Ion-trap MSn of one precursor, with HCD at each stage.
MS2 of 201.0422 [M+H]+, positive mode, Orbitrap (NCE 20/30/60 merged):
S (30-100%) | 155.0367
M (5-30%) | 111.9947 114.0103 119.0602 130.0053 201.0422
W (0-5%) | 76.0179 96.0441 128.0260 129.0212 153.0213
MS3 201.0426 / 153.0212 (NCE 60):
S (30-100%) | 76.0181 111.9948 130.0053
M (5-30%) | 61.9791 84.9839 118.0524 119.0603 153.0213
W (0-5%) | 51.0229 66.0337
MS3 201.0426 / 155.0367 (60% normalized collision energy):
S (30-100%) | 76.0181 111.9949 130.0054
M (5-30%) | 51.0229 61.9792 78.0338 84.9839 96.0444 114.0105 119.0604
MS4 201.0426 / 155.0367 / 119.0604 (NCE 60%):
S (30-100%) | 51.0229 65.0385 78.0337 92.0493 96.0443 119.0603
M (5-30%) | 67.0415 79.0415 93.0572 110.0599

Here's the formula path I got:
C8H10ClN2O2+, minus CH4O2 gives C7H6ClN2+
C8H10ClN2O2+, minus CH2O2 gives C7H8ClN2+, minus ClH gives C7H7N2+
FORMULA	C8H9ClN2O2
SMILES	CN(CC(=O)O)c1ccc(Cl)cn1
NAME	2-[(5-chloropyridin-2-yl)(methyl)amino]acetic acid
